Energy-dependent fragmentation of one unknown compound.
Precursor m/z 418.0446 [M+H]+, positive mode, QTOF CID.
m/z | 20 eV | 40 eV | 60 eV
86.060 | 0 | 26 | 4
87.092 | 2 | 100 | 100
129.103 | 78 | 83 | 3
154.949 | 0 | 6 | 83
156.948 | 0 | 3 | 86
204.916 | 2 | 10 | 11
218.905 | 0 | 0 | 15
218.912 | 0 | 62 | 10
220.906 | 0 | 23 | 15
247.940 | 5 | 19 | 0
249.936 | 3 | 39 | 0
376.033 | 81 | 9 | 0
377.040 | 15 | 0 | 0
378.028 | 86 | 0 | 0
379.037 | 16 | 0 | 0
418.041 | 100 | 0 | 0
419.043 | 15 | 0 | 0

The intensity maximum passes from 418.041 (C15H21BrN3O4S+) at low energy to 87.092 (C4H11N2+) at high energy.
FRAGMENTS: 376.033 C13H19BrN3O3S+, 247.940 C7H7BrNO2S+, 218.912 C6H4BrO2S+, 154.949 C6H4Br+, 129.103 C6H13N2O+, 87.092 C4H11N2+, 86.060 C4H8NO+
FORMULA: C15H20BrN3O4S
SMILES: CC(=O)N1CCN(C(=O)CCNS(=O)(=O)c2ccc(Br)cc2)CC1
NAME: N-[3-(4-acetylpiperazin-1-yl)-3-oxopropyl]-4-bromobenzene-1-sulfonamide
